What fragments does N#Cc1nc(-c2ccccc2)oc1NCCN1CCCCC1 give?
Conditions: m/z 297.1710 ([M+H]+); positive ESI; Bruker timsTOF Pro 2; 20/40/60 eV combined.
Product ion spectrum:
89.0390	68
99.0557	69
112.1125	256	C7H14N+
141.0454	151	C9H5N2+
155.1187	802
212.0825	86	C12H10N3O+
297.1720	999	C17H21N4O+
